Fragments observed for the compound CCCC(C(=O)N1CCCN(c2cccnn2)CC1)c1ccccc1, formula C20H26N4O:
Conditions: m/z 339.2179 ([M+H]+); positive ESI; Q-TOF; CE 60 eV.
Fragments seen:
1) 91.0549 100
2) 108.0563 18
3) 136.0877 17
4) 122.0720 12
5) 162.1029 4
6) 179.1298 3
7) 134.0718 3
8) 96.0564 3
9) 81.0455 2
10) 124.0877 2
Ion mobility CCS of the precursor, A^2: 175.0
